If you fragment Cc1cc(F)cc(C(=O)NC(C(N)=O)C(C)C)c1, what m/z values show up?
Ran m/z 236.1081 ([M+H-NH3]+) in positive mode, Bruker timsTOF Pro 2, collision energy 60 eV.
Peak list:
77.0398/0.04
83.0301/0.70
89.0388/0.16 "C7H5+"
109.0455/1.00 "C7H6F+"
137.0392/0.03 "C8H6FO+"
